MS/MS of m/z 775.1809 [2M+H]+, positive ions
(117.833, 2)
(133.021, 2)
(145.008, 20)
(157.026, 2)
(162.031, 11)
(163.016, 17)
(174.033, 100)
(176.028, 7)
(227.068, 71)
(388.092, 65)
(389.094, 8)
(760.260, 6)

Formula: C16H16F3N3O3S
Fragments: 174.033 C5H8N3O2S+
Groups: sulfonamide, benzene ring, pyrazole, trifluoromethyl
Smiles: O=S(=O)(c1ccn(C)n1)N1CC=C(c2cccc(OC(F)(F)F)c2)CC1
Instrument: Bruker timsTOF Pro 2
Collision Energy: 40 eV
Ccs: 249.9
